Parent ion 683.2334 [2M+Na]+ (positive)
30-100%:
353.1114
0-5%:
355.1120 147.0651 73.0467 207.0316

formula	C17H18N2O5
groups	carboxylic acid, amide, pyridine, piperidine, furan
smiles	O=C(O)C1CCCN(C(=O)c2ccc(Cn3ccccc3=O)o2)C1
name	1-{5-[(2-oxo-1,2-dihydropyridin-1-yl)methyl]furan-2-carbonyl}piperidine-3-carboxylic acid
instrument	Bruker timsTOF Pro 2
collision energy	60 eV
ccs	240.2
